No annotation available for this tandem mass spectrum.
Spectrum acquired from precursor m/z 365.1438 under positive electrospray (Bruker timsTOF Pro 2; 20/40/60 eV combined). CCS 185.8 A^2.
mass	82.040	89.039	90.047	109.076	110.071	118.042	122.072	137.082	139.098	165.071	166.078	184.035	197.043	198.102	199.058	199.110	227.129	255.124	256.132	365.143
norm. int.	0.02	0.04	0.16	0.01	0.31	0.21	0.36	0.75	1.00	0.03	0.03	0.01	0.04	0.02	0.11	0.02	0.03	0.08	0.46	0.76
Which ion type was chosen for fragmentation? [M+H]+
What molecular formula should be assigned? C20H20N4OS
What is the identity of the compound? 2-phenyl-2-(phenylsulfanyl)-N-({5H,6H,7H-pyrrolo[2,1-c][1,2,4]triazol-3-yl}methyl)acetamide
What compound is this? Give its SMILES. O=C(NCc1nnc2n1CCC2)C(Sc1ccccc1)c1ccccc1
